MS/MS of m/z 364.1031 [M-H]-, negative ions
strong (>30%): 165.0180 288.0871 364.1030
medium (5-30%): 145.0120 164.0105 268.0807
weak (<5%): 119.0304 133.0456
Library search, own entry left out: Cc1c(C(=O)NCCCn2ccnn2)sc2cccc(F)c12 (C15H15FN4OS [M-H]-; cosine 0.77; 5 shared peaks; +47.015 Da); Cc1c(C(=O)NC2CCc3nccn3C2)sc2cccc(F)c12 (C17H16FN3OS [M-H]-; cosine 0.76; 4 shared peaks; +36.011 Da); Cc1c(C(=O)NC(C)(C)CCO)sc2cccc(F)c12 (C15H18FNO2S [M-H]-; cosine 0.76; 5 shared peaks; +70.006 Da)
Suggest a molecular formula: C18H20FNO4S
Functional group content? carboxylic acid; amide; methoxy; benzene ring; piperidine; thiophene; aryl fluoride
Compound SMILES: COCC1(C(=O)O)CCN(C(=O)c2sc3cc(F)ccc3c2C)CC1
MS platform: Bruker timsTOF Pro 2
Which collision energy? 20/40/60 eV combined
CCS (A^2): 190.4
